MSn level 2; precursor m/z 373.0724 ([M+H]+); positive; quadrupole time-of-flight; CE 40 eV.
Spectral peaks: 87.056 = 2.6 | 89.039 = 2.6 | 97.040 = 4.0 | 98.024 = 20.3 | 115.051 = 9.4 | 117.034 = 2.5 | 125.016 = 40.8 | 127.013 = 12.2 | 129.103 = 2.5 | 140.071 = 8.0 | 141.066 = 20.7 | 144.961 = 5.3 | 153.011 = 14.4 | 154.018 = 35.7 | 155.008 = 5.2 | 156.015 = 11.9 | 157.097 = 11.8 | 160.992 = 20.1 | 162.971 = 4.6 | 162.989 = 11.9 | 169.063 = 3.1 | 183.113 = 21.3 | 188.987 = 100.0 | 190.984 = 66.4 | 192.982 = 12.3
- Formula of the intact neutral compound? C16H18Cl2N2O4
- Identify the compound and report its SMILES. CC(Oc1ccc(Cl)cc1Cl)C(=O)NC1CC(=O)N(C(C)C)C1=O
- Compound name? 2-(2,4-dichlorophenoxy)-N-[2,5-dioxo-1-(propan-2-yl)pyrrolidin-3-yl]propanamide
